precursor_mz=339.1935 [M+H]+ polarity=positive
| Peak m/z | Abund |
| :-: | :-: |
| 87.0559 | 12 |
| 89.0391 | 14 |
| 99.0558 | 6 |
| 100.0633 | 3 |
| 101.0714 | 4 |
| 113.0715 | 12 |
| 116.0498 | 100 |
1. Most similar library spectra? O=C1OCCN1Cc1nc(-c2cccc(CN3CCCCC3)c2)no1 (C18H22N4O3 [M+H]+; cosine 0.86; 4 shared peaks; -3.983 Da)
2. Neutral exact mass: 338.1855
3. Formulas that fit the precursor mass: C18H22N6O (+2.1 ppm), C17H27ClN4O (-3.3 ppm), C14H30N2O5S (-3.9 ppm), C15H32ClN2O2P (-8.2 ppm); 35 CHNOPSFCl formulas within 10 ppm
4. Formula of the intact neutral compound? C18H22N6O
5. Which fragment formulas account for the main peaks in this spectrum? 116.0498 C8H6N+; 113.0715 C5H9N2O+; 101.0714 C4H9N2O+; 99.0558 C4H7N2O+; 89.0391 C7H5+; 87.0559 C3H7N2O+
6. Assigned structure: C(Cn1ccnc1)NC(=O)N1CCN(Cc2ccc(C#N)cc2)CC1
7. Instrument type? Bruker timsTOF Pro 2
8. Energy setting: 60 eV
9. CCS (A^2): 179.3
